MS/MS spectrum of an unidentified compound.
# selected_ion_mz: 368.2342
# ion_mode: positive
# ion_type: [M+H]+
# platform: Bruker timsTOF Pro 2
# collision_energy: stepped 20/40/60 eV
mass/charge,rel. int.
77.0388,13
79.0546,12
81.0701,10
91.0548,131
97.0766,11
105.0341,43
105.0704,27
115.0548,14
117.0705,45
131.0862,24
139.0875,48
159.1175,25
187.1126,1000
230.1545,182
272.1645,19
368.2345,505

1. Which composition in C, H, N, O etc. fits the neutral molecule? C22H29N3O2
2. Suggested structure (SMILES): O1CCN(C(=O)c2ccc(C3CCCCC3)cc2)C(c2c(C)n[nH]c2C)C1
